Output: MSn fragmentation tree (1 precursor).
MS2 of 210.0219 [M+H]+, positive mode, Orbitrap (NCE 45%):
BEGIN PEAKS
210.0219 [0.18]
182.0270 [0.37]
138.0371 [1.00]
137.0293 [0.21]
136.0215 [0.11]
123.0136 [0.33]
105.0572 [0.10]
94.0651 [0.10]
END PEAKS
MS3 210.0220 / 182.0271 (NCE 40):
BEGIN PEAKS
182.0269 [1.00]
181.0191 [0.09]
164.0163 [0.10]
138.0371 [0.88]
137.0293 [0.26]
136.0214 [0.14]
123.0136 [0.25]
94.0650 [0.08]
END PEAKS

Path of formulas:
C9H8NO3S+, minus CO gives C8H8NO2S+
Question: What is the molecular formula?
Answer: C9H7NO3S
Question: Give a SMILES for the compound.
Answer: Cc1sc(-c2ccco2)nc1C(=O)O
